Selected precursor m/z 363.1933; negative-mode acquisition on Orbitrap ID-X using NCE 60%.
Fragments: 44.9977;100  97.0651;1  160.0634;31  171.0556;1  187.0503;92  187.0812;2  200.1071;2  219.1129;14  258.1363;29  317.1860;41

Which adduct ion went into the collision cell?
[M+HCOO]-
What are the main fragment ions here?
317.1860 C18H25N2O3-; 219.1129 C12H15N2O2-; 160.0634 C9H8N2O-
m/z 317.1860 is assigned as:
C18H25N2O3-
Which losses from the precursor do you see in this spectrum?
CH2O2 (formic acid from the adduct) to 317.1860
Q: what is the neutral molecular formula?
C18H26N2O3
Rings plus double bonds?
7
Structure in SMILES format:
COCCN1C(=O)CCc2cc(NC(=O)CC(C)(C)C)ccc21
Compound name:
N-[1-(2-METHOXYETHYL)-2-OXO-1,2,3,4-TETRAHYDROQUINOLIN-6-YL]-3,3-DIMETHYLBUTANAMIDE
